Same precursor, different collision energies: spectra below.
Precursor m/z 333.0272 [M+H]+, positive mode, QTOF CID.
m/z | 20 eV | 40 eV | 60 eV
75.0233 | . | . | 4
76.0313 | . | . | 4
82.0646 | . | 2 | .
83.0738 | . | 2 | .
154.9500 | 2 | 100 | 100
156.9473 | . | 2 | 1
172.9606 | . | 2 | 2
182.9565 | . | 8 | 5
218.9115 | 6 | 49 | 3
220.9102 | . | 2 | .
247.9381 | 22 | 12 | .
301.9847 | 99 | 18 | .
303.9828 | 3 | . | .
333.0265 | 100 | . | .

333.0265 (C12H18BrN2O2S+) rules the low-energy spectrum, and 154.9500 (C6H4Br+) rules the high-energy one.
{"fragments": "301.9847 C11H13BrNO2S+; 247.9381 C7H7BrNO2S+; 218.9115 C6H4BrO2S+; 154.9500 C6H4Br+", "formula": "C12H17BrN2O2S", "smiles": "CNC1CCCN(S(=O)(=O)c2cccc(Br)c2)C1"}
